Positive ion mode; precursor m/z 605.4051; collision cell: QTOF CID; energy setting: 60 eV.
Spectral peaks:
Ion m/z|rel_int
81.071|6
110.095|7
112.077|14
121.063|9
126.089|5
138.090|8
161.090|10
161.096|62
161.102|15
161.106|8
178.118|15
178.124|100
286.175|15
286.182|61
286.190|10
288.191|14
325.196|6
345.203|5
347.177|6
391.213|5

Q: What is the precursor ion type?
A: [2M+H]+
Q: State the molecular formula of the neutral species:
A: C18H26N2O2
Q: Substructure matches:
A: amide; methoxy; primary amine; benzene ring; pyrrolidine
Q: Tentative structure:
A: COc1ccccc1C1CCCN1C(=O)C1CCCC(N)C1
Q: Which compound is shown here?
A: 3-[2-(2-methoxyphenyl)pyrrolidine-1-carbonyl]cyclohexan-1-amine
